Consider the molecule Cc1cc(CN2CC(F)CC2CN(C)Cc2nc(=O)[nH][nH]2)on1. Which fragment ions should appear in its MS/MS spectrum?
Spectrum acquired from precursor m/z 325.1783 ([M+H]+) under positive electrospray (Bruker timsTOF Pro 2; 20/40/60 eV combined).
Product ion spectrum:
68.050/3.5, 94.066/2.5, 96.045/32.8, 102.072/3.2, 114.072/12.0, 128.088/3.4, 197.109/100.0, 199.100/4.1, 325.179/15.2
